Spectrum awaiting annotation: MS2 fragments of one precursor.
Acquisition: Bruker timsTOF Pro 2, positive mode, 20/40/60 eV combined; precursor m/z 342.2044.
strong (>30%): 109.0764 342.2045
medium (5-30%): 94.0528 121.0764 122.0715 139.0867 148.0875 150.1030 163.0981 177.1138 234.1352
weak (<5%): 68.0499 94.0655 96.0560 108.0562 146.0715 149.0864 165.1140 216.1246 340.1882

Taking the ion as [M+H]+, the neutral mass is 342.2044 - 1.0073 = 341.1971 Da.
Of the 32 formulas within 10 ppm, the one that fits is C17H23N7O (+2.1 ppm, RDBE 10).
Breaking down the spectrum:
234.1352 C11H16N5O+, loss of C6H8N2
163.0981 C8H11N4+, loss of C9H13N3O
150.1030 C8H12N3+, loss of C9H12N4O
148.0875 C8H10N3+, loss of C9H14N4O
139.0867 C7H11N2O+, loss of C10H13N5
122.0715 C6H8N3+, loss of C11H16N4O
121.0764 C7H9N2+, loss of C10H15N5O
109.0764 C6H9N2+, loss of C11H15N5O
94.0528 C5H6N2+, loss of C12H18N5O
Match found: C17H23N7O / Cn1cnc2c1CCN(CC(=O)N1CCN(c3ncccn3)CC1)C2
